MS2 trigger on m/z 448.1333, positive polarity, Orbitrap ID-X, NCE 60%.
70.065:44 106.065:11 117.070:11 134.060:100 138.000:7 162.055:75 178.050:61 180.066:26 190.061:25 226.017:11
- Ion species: [M+H]+
- What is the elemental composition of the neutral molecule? C21H22FN3O5S
- Detected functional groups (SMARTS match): amide; lactam; sulfonamide; benzene ring; pyrrolidine; aryl fluoride
- SMILES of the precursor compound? Cc1ccc(NC(=O)C2CCCN2S(=O)(=O)c2cc3c(cc2C)NC(=O)CO3)cc1F
